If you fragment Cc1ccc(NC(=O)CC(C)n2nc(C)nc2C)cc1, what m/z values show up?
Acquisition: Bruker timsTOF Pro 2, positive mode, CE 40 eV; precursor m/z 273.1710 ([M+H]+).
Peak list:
abundant (>30%)	106.0655 [C7H8N+]	98.0715 [C4H8N3+]
less abundant (5-30%)	134.0605 [C8H8NO+]	91.0544 [C7H7+]	79.0540 [C6H7+]
low abundance (<5%)	77.0385 [C6H5+]	108.0811 [C7H10N+]
CCS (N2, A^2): 170.6
